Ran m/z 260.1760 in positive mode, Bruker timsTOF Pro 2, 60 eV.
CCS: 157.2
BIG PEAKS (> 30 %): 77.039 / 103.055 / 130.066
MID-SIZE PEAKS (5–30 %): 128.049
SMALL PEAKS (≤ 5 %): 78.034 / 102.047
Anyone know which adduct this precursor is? [M+H]+
Mass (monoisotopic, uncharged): 259.1685
Formula, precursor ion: C15H22N3O+
Suggest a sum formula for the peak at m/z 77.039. C6H5+
Mass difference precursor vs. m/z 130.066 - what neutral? C6H14N2O
Do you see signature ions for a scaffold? 77.039 = phenyl
Formula: C15H21N3O
RDBE: 7
What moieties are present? secondary amine; tertiary amine; benzene ring; indole; morpholine
Can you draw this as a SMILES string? CN1CCOC(CNCc2cccc3[nH]ccc23)C1
